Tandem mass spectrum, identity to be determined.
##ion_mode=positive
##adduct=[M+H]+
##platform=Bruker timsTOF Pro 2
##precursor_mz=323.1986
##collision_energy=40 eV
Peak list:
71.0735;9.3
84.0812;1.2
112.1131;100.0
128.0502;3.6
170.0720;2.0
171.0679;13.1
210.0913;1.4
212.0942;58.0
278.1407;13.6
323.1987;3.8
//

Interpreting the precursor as [M+H]+ gives M = 323.1986 - 1.0073, i.e. 322.1913 Da.
Accurate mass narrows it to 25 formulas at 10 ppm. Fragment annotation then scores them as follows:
C15H31FN2S2 +0.2 ppm, 97%
C18H22N6 +2.3 ppm, 100%
C14H27FN2O5 +2.9 ppm, 98%
C17H26N2O4 +6.4 ppm, 97%
Formula C18H22N6 matches the most product ion signal (+2.3 ppm, 11 rings plus double bonds).
How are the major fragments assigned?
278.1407 C16H16N5+, loss of dimethylamine or ethylamine (C2H7N)
212.0942 C11H10N5+, loss of C7H13N
171.0679 C9H7N4+, loss of C9H16N2
112.1131 C7H14N+, loss of C11H9N5
71.0735 C4H9N+, loss of C14H14N5
Cleavage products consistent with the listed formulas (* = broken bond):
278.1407 *C1CCC(Nc2cc(-c3ccccc3)nc3ncnn23)C1
212.0942 *Nc1cc(-c2ccccc2)nc2ncnn12
112.1131 *C1CCC(N(C)C)C1
These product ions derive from CN(C)C1CCC(Nc2cc(-c3ccccc3)nc3ncnn23)C1, molecular formula C18H22N6.
